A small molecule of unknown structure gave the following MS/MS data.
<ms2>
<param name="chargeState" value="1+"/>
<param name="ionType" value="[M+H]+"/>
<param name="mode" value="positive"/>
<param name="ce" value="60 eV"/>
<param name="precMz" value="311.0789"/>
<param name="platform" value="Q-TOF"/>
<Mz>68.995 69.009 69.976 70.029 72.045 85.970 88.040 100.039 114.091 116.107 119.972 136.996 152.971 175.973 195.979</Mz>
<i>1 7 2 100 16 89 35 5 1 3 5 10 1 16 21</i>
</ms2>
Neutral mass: 310.0711
Formula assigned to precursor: C10H14F3N4O2S+
Q: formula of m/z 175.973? C4F2N3OS+
The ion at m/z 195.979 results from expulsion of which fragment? C6H13NO
Elemental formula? C10H13F3N4O2S
Calculate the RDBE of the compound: 5
Enter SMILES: CCC1COCCN1C(=O)Nc1nnc(C(F)(F)F)s1
